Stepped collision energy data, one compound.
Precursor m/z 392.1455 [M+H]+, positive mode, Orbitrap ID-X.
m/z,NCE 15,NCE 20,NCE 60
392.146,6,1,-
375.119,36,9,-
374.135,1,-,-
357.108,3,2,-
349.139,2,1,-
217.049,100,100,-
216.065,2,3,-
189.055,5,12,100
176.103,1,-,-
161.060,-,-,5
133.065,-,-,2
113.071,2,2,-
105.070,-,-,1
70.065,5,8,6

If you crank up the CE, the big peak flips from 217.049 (C12H9O4+) to 189.055 (C11H9O3+).
Which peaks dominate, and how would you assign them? 375.119 C18H19N2O7+, 217.049 C12H9O4+, 189.055 C11H9O3+
Anyone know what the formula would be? C18H21N3O7
Write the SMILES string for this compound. Cc1c(CC(=O)NC(CCCNC(N)=O)C(=O)O)c(=O)oc2cc(O)ccc12
Name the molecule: EiM07-20341
